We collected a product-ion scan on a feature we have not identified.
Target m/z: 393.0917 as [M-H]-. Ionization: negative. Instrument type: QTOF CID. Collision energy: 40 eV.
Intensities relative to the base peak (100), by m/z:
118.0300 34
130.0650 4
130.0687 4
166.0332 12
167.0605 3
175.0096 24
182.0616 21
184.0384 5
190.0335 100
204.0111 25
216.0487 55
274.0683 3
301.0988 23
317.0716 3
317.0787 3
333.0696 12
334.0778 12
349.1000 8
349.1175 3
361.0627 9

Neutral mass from [M-H]-: 393.0917 + 1.0073 = 394.0990 Da.
Taking C21H18N2O4S from the 188 candidates at 10 ppm (+0.6 ppm error, RDBE 14).
Explained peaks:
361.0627 C20H13N2O3S-, loss of methanol (CH4O)
349.1000 C20H17N2O2S-, loss of carbon dioxide (CO2)
334.0778 C19H14N2O2S-, loss of C2H3O2
333.0696 C19H13N2O2S-, loss of C2H4O2
204.0111 C10H6NO2S-, loss of C11H11NO2
190.0335 C10H8NOS-, loss of C11H9NO3
175.0096 C9H5NOS-, loss of C12H12NO3
Fragment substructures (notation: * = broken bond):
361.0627 *c1ccccc1-c1nc(C(=O)N2Cc3ccccc3CC2C(=O)O)cs1
349.1000 *C1Cc2ccccc2CN1C(=O)c1csc(-c2ccccc2OC)n1
334.0778 *Oc1ccccc1-c1nc(C(=O)N2Cc3ccccc3CC2*)cs1
333.0696 *Oc1ccccc1-c1nc(C(=O)N2Cc3ccccc3CC2*)cs1
Final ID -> COc1ccccc1-c1nc(C(=O)N2Cc3ccccc3CC2C(=O)O)cs1 | C21H18N2O4S
